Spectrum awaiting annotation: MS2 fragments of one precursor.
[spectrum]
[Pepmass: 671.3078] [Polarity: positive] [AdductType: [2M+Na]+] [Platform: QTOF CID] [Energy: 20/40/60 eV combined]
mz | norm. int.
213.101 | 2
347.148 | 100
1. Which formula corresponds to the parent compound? C18H20N4O2
2. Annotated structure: c1cc(CNC(=O)c2cc(C3CC3)[nH]n2)cc(N2CCCC2=O)c1
